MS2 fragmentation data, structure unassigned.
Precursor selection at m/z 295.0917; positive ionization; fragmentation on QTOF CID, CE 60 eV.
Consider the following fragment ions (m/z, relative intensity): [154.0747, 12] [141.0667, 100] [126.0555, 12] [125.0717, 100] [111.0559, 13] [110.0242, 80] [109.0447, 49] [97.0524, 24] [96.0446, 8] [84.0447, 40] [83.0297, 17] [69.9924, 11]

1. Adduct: [M+H]+
2. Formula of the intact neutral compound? C14H15FN2O2S
3. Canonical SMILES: Cn1c(=O)cc(CSCc2cccc(F)c2)n(C)c1=O
4. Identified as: 6-({[(3-fluorophenyl)methyl]sulfanyl}methyl)-1,3-dimethyl-1,2,3,4-tetrahydropyrimidine-2,4-dione
